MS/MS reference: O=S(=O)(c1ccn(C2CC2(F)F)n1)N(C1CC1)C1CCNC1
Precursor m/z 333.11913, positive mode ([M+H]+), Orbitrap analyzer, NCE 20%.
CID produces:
mz,intensity,formula
58.06493,2,C3H8N+
68.04930,29,C4H6N+
69.05711,24,C4H7N+
70.06494,40,C4H8N+
111.09148,5,C6H11N2+
112.07556,2,
125.10713,29,C7H13N2+
126.11493,10,C7H14N2+
141.10211,4,
224.03021,4,C6H8F2N3O2S+
266.07709,11,
283.12262,2,C12H19N4O2S+
333.11926,100,C13H19F2N4O2S+
